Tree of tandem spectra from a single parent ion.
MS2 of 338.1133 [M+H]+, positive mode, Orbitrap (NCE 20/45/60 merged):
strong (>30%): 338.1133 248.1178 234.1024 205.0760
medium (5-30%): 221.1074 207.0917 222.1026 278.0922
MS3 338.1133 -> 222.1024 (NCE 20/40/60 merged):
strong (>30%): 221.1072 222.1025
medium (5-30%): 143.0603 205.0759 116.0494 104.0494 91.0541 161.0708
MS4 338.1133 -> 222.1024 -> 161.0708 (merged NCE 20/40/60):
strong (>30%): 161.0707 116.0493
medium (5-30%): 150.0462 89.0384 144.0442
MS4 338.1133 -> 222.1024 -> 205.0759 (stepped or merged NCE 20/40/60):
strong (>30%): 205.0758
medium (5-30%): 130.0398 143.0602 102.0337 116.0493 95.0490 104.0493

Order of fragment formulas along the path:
C18H16N3O4+ -(C4H4O4)-> C14H12N3+ -(H3N)-> C14H9N2+
formula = C18H15N3O4
smiles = O=C(O)CC(Nc1nc(-c2ccccc2)nc2ccccc12)C(=O)O
